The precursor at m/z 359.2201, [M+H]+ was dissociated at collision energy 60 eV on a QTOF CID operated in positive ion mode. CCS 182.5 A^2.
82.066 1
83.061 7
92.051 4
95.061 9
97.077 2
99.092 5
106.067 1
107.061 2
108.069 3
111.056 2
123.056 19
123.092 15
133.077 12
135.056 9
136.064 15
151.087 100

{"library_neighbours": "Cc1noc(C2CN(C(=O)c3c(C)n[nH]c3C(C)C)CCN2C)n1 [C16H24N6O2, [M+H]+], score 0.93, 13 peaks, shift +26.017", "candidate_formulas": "C18H26N6O2 (+3.1 ppm), C22H30O4 (-4.4 ppm), C15H27F5N4 (-7.7 ppm); 40 CHNOPSFCl formulas within 10 ppm", "formula": "C18H26N6O2", "smiles": "Cc1n[nH]c(C(C)C)c1C(=O)N1CCN(C)C(c2nc(C3CC3)no2)C1", "name": "2-(3-cyclopropyl-1,2,4-oxadiazol-5-yl)-1-methyl-4-[3-methyl-5-(propan-2-yl)-1H-pyrazole-4-carbonyl]piperazine"}
